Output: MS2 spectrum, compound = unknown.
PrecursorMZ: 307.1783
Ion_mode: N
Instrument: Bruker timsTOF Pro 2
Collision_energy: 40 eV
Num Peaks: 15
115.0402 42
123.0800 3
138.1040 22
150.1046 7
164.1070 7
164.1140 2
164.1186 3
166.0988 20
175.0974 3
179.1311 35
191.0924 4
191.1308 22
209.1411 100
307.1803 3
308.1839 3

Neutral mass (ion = [M-H]-): 307.1783 + 1.0073 = 308.1856 Da.
14 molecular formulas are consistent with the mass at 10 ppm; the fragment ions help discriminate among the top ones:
C15H24N4O3 +2.4 ppm, 98%
C13H29N2O4P -3.0 ppm, 94%
C9H25N8O2P +5.7 ppm, 98%
Parsimony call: C15H24N4O3 (+2.4 ppm, RDBE 6) beats C9H25N8O2P, which covers the fragments equally but needs more heteroatom kinds.
MS2 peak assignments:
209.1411 C10H17N4O-, loss of C5H6O2
191.1308 C10H15N4-, loss of C5H8O3
179.1311 C9H15N4-, loss of C6H8O3
166.0988 C8H12N3O-, loss of C7H11NO2
150.1046 C8H12N3-, loss of C7H11NO3
138.1040 C7H12N3-, loss of C8H11NO3
115.0402 C5H7O3-, loss of C10H16N4
Substructure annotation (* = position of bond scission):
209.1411 *N1CCOC(c2nc(C(C)(C)C)n[nH]2)C1
150.1046 *CC(*)c1nc(C(C)(C)C)n[nH]1
138.1040 *C(*)c1nc(C(C)(C)C)n[nH]1
Spectrum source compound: CC(C)(C)c1n[nH]c(C2CN(C(=O)C3CCCO3)CCO2)n1, C15H24N4O3.
No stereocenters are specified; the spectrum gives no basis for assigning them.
